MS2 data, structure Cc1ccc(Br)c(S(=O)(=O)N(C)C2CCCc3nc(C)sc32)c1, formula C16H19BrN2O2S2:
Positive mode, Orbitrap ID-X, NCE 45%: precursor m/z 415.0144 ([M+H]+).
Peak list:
70.065 4
113.029 3
126.037 2
139.033 9
140.053 2
149.107 6
150.037 2
152.053 16
153.048 19
153.061 32
154.056 67
167.064 100
181.080 16
182.087 42
